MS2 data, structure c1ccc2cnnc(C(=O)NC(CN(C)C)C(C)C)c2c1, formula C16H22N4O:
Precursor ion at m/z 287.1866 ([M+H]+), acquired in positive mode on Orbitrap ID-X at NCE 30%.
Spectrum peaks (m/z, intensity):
above 30% of base peak | 156.0552 / 242.1286
5-30% | 58.0649 / 186.0659 / 287.1866
below 5% | 69.0695 / 114.1273 / 131.0600 / 157.1331 / 174.0659
